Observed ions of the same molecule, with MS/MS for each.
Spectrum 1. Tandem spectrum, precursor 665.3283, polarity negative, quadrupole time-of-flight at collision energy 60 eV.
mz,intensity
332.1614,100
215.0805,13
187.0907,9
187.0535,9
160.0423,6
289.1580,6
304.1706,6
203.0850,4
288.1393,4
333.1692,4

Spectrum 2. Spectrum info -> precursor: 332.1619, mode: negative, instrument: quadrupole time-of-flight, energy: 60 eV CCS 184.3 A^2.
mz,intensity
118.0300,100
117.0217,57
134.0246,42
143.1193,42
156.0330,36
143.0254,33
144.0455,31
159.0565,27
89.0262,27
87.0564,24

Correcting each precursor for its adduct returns 333.1678 from 665.3283 as [2M-H]-; 333.1692 from 332.1619 as [M-H]-.
FORMULA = C17H23N3O4
FRAGMENTS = from the [M-H]- precursor, 156.0330 C9H4N2O-, 143.1193 C7H15N2O-, 134.0246 C7H4NO2-, 118.0300 C7H4NO-, 117.0217 C7H3NO-
SMILES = CC1Oc2c(cccc2C(=O)N(C)CC(=O)NC(C)(C)C)NC1=O
